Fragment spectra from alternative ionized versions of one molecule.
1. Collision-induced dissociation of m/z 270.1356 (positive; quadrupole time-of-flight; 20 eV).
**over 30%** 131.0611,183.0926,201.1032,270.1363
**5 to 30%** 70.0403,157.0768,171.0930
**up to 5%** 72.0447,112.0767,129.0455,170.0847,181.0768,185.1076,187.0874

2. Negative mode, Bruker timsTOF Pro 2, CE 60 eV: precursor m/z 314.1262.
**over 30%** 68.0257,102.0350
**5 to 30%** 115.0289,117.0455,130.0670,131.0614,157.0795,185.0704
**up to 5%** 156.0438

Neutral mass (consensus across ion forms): 269.1283 from 270.1356 as [M+H]+; 269.1280 from 314.1262 as [M+HCOO]-
formula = C14H15N5O
fragments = from the [M+H]+ precursor, 201.1032 C12H13N2O+; 183.0926 C12H11N2+; 171.0930 C11H11N2+; 157.0768 C10H9N2+; 131.0611 C8H7N2+
smiles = N#Cc1ccc(N2CCC(O)(Cn3ccnn3)C2)cc1
